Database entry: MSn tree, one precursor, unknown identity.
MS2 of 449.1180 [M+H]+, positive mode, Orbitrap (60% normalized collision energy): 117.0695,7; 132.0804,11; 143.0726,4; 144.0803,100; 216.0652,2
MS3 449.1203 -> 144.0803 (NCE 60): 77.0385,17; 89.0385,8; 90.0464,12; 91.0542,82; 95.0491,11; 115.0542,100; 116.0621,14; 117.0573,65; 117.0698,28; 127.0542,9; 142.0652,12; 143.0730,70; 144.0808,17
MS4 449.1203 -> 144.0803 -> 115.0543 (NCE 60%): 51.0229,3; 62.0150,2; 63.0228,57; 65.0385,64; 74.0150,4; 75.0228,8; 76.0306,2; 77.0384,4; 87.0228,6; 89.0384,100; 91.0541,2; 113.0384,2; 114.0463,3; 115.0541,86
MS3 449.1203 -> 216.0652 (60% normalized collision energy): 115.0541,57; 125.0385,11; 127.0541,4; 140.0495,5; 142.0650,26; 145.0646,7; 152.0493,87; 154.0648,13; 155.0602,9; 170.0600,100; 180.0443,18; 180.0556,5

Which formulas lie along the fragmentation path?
C21H25N2O5S2+ -(C11H15NO5S2)-> C10H10N+ -(CH3N)-> C9H7+
Question: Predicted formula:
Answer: C21H24N2O5S2
Question: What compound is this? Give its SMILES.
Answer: c1(OC)ccc(S(=O)(=O)C2CS(=O)(=O)CC2NCCc2c[nH]c3ccccc23)cc1
